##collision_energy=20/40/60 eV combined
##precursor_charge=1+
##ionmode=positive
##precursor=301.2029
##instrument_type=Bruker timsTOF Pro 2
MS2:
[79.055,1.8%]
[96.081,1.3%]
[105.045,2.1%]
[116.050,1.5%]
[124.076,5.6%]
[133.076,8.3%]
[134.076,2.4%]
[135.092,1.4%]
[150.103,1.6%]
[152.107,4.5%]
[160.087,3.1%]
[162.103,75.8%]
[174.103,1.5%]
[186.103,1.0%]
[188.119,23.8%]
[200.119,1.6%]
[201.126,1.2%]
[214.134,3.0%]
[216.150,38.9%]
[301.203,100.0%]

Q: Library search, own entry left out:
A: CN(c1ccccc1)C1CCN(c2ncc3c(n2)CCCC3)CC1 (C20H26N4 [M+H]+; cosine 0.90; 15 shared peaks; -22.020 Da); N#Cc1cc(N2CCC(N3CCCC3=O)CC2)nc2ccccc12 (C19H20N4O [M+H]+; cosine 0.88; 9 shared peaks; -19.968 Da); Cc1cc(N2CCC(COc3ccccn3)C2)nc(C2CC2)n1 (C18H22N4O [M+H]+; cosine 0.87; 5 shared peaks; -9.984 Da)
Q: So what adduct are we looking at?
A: [M+H]+
Q: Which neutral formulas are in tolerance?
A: C17H24N4O (+2.0 ppm), C12H24F4N4 (+6.4 ppm), C14H28N4OS (-9.2 ppm); 11 CHNOPSFCl formulas within 10 ppm
Q: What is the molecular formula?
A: C17H24N4O
Q: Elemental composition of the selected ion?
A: C17H25N4O+
Q: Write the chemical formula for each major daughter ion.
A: 216.150 C13H18N3+; 188.119 C11H14N3+; 162.103 C9H12N3+
Q: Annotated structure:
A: O=C1CCCN1C1CCN(c2ncc3c(n2)CCCC3)CC1
